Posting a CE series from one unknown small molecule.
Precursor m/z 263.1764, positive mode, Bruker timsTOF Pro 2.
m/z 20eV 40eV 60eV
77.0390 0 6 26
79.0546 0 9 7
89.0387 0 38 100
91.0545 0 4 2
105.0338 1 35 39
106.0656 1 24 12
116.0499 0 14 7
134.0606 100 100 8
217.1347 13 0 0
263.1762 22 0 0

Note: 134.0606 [C8H8NO+] is the top peak at low CE, replaced by 89.0387 [C7H5+] once the energy is high.
1. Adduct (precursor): [M+H]+
2. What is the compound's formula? C15H22N2O2
3. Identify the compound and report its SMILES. C(N)c1ccc(C(=O)N2CCCC(OCC)C2)cc1
